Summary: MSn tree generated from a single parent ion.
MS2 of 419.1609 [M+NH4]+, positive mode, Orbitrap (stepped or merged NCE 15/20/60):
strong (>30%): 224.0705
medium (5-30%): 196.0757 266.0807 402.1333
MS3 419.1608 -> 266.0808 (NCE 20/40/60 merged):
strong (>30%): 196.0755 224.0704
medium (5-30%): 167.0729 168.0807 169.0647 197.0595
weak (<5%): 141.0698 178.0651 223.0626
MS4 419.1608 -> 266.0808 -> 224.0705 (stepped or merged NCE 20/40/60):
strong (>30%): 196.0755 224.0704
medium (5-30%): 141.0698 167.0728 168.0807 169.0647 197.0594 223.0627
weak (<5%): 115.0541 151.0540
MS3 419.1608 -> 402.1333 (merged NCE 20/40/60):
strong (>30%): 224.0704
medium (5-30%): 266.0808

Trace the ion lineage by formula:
C24H23N2O5+ -(C8H11NO2)-> C16H12NO3+ -(C2H2O)-> C14H10NO2+
C24H23N2O5+ -(H3N)-> C24H20NO5+
Formula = C24H19NO5
Class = Benzenoids > Phenol esters
Name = Oxyphenisatin acetate
Smiles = c1cccc2c1NC(=O)C2(c1ccc(OC(C)=O)cc1)c1ccc(OC(C)=O)cc1
